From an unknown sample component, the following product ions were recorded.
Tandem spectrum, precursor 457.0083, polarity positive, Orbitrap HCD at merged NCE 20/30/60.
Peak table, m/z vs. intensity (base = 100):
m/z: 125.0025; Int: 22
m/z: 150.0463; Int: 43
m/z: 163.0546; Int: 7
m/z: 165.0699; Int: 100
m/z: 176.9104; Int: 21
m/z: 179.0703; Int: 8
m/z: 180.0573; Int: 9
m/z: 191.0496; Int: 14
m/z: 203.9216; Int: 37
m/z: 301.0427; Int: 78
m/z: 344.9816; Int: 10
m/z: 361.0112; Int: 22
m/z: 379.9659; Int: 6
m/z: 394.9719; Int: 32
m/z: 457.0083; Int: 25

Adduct [M+H]+ -> M = 457.0083 - 1.0073 = 456.0010 Da
Elemental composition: C17H15BrClFN4O3, +2.2 ppm, RDBE 11.
Reading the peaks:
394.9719 C15H10BrClFN4O+, loss of C2H6O2
203.9216 C6H4BrClN+, loss of C11H12FN3O3
Compound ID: Selumetinib; molecular formula C17H15BrClFN4O3; SMILES C(CO)ONC(=O)c1cc2c(ncn2C)c(F)c1Nc1ccc(Br)cc1Cl
Likely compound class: Organoheterocyclic compounds / Benzimidazoles
